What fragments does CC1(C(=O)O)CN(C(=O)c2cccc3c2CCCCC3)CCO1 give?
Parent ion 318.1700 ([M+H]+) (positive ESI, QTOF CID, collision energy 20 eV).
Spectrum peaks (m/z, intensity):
[173.097, 1.00] "C12H13O+", [318.170, 0.24] "C18H24NO4+", [272.165, 0.08] "C17H22NO2+", [145.102, 0.02] "C11H13+"
